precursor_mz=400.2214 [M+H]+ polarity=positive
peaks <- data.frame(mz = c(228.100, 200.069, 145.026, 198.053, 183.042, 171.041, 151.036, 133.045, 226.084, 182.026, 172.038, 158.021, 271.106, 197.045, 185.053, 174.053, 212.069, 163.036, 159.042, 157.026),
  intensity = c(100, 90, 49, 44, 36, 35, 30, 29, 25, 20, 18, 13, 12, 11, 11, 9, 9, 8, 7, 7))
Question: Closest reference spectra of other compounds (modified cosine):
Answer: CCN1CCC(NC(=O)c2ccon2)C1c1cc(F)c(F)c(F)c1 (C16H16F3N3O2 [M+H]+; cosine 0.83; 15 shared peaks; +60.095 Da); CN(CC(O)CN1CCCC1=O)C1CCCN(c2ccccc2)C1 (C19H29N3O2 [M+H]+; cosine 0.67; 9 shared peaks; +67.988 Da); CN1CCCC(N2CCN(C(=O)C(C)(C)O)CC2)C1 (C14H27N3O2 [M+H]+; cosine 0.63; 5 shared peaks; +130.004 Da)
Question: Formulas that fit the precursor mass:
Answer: C16H38N3O2PS2 (-0.5 ppm), C20H28F3N3O2 (+1.9 ppm), C17H32F3N3O2S (-6.5 ppm), C18H36F2NO2PS (-7.8 ppm); 64 CHNOPSFCl formulas within 10 ppm
Question: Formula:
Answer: C20H28F3N3O2
Question: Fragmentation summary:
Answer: 228.100 C12H13F3N+, 200.069 C10H9F3N+, 145.026 C7H4F3+
Question: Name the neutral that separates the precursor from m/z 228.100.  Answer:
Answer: C8H16N2O2
Question: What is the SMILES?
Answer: CCN1CCC(NC(=O)NCC2CCOC2(C)C)C1c1cc(F)c(F)c(F)c1
Question: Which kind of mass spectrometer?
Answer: Bruker timsTOF Pro 2
Question: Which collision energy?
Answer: 60 eV
Question: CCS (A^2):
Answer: 201.2
